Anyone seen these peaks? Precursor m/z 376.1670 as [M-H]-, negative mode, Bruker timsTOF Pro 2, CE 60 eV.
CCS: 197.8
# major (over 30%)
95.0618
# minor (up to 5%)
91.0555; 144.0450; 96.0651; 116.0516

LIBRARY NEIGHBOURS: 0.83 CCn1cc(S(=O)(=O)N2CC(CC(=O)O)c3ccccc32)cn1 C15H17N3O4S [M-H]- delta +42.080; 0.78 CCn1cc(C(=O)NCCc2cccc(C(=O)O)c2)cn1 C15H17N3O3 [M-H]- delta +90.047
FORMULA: C22H23N3O3
FRAGMENTS: 95.0618 C5H7N2-; 91.0555 C7H7-
SMILES: Cc1cc(C)n(Cc2cccc(C(=O)NC(Cc3ccccc3)C(=O)O)c2)n1
NAME: 2-({3-[(3,5-dimethyl-1H-pyrazol-1-yl)methyl]phenyl}formamido)-3-phenylpropanoic acid
